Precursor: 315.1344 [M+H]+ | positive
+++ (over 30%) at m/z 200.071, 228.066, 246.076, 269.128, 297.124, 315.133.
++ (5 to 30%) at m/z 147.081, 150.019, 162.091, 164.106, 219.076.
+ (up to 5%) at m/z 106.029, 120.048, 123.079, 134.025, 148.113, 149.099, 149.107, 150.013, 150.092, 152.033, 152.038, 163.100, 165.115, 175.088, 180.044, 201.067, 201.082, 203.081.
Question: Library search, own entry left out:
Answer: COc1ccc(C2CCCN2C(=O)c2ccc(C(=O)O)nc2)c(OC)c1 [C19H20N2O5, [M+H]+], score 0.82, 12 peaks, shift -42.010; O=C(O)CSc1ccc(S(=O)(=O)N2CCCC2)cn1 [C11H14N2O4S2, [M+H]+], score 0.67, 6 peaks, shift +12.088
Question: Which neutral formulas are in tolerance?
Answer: C17H18N2O4 (+1.5 ppm), C11H24Cl2N4O2 (-1.6 ppm), C9H22N4O6S (+3.6 ppm); 47 CHNOPSFCl formulas within 10 ppm
Question: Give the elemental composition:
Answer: C17H18N2O4
Question: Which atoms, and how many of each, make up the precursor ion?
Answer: C17H19N2O4+
Question: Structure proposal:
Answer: c1(CC)ccc(C2CCCN2C(=O)c2ccc(C(=O)O)nc2)o1
Question: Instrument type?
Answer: Bruker timsTOF Pro 2
Question: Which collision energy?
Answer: 20 eV
Question: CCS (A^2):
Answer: 172.1
